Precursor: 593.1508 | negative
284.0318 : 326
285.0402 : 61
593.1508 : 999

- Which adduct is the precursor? [M-H]-
- Formula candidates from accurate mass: C27H30O15 (-0.7 ppm), C37H26ClF3O2 (+1.2 ppm), C24H31ClN8O4S2 (-2.9 ppm), C40H25ClF2O (+3.2 ppm); 455 CHNOPSFCl formulas within 5 ppm
- Which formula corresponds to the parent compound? C27H30O15
- Which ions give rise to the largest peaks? 285.0402 C15H9O6-, 284.0318 C15H8O6-
- Compound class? Phenylpropanoids and polyketides > Flavonoids > Flavonoid glycosides
- Tentative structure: Oc1cc(O)cc2oc(-c3ccc(O)cc3)c(OC3OC(CO)C(O)C(O)C3OC3OC(C)C(O)C(O)C3O)c(=O)c12
- Identified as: Kaempferol-3-glucorhamnoside
- Instrument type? Orbitrap ID-X
- Energy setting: NCE 20
